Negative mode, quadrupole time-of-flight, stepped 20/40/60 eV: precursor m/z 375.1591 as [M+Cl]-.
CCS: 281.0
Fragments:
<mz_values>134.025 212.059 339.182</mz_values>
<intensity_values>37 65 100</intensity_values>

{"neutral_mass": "340.1899", "precursor_ion": "C19H24ClN4O2-", "fragments": "339.182 C19H23N4O2-, 134.025 C7H4NO2-", "neutral_losses": "ClH (hydrogen chloride) to 339.182", "formula": "C19H24N4O2", "rdbe": "10", "groups": "amide; tertiary amine; benzene ring; pyridine; piperazine", "smiles": "c1cc(NC(=O)c2ccncc2)ccc1OCCN1CCN(C)CC1"}
